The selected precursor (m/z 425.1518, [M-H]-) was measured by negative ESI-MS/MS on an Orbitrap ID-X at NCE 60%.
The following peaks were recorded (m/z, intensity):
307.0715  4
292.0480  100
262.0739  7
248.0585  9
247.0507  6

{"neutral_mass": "426.1591", "precursor_ion": "C23H22FN2O5-", "fragments": "307.0715 C17H11N2O4-", "formula": "C23H23FN2O5", "rdbe": "13", "groups": "ester; amide; methoxy; benzene ring; indole; aryl fluoride", "smiles": "O=C(OC(C)(C)C)c1ccc(F)c(NC(=O)c2cn(C(C)=O)c3ccc(OC)cc23)c1", "name": "CBP/p300-IN-1"}
